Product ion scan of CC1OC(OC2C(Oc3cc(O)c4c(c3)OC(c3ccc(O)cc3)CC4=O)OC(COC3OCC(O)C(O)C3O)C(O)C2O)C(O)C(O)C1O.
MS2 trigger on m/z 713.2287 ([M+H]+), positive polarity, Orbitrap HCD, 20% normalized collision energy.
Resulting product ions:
short: m/z 71.0488 [C4H7O+], 97.0281 [C5H5O2+], 225.0760 [C11H13O5+], 315.0872 [C17H15O6+], 339.0866 [C19H15O6+], 387.1078 [C20H19O8+], 417.1176 [C21H21O9+]
medium: m/z 85.0280 [C4H5O2+], 129.0543 [C6H9O3+], 147.0650 [C6H11O4+], 369.0971 [C20H17O7+]
tall: m/z 273.0760 [C15H13O5+]
